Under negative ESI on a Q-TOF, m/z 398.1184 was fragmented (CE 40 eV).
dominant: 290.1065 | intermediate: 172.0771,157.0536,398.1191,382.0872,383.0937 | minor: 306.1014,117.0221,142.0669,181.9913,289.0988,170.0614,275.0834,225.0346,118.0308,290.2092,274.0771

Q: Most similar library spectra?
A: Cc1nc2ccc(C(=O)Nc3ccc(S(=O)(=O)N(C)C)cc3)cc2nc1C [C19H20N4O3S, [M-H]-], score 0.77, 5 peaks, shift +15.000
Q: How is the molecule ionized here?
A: [M-H]-
Q: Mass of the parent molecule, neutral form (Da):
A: 399.1253
Q: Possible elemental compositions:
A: C20H21N3O4S (+1.0 ppm), C19H23ClFNO5 (+2.0 ppm), C10H19F2N9O4S (+2.0 ppm), C12H22FN5O7S (+8.2 ppm); 148 CHNOPSFCl formulas within 10 ppm
Q: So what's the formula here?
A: C20H21N3O4S
Q: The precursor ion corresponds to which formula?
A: C20H20N3O4S-
Q: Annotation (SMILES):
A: n1c(C)cc(C(=O)Nc2ccc(S(=O)(=O)N(C)C)cc2)c2cc(OC)ccc12
